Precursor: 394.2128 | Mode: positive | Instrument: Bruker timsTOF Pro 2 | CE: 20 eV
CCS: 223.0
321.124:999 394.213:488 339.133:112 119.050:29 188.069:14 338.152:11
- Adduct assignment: [M+H]+
- Monoisotopic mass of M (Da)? 393.2052
- Elemental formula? C23H27N3O3
- Annotate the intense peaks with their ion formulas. 321.124 C19H17N2O3+
- Double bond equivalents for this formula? 12
- Proposed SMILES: CCC(C)NC(=O)c1cccc(CNC(=O)c2ccc3c(c2)NC(=O)C3(C)C)c1
